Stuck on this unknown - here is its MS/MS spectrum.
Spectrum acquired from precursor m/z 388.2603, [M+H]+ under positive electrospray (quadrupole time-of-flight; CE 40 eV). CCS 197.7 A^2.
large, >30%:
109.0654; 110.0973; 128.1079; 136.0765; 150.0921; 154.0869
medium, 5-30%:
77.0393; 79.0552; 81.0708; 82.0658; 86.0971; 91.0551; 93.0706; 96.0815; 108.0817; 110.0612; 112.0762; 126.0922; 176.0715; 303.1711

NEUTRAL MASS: 387.2522
PRECURSOR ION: C22H34N3O3+
FRAGMENTS: 154.0869 C8H12NO2+, 150.0921 C9H12NO+, 136.0765 C8H10NO+, 128.1079 C7H14NO+, 110.0973 C7H12N+
DIAGNOSTIC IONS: 91.0551 = benzyl/tropylium
FORMULA: C22H33N3O3
RDBE: 8
GROUPS: alcohol, methoxy, tertiary amine, urea, benzene ring, piperidine
SMILES: COc1ccccc1C(CNC(=O)N1CCC(O)CC12CC2)N1CCCCC1
